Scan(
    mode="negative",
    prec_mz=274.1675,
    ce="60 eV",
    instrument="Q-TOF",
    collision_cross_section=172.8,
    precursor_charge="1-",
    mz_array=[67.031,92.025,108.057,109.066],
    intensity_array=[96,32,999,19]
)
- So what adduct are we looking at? [M-H]-
- Formula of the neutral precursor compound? C14H21N5O
- Which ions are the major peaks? 108.057 C5H6N3-, 92.025 C4H2N3-, 67.031 C3H3N2-
- Proposed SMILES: c1(C)nccc(NC(=O)NC2CCN(CC=C)CC2)n1
